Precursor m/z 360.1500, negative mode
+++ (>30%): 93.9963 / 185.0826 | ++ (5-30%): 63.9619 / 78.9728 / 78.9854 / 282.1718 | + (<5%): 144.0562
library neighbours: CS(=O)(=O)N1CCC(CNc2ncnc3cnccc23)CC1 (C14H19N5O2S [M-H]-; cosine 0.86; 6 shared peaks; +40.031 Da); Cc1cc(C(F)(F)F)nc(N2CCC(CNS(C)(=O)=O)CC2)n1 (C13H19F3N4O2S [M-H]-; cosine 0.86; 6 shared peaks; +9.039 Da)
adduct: [M-H]-
candidate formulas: C17H23N5O2S (+0.1 ppm), C16H25ClFN3O3 (+1.2 ppm), C11H29Cl2N7S (-2.6 ppm), C14H29F2NO3S2 (+4.4 ppm); 34 CHNOPSFCl formulas within 5 ppm
formula: C17H23N5O2S
smiles: Cc1nc(NC2CCCC2CNS(C)(=O)=O)cc(-c2ccccn2)n1
instrument: Orbitrap ID-X
collision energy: NCE 60%
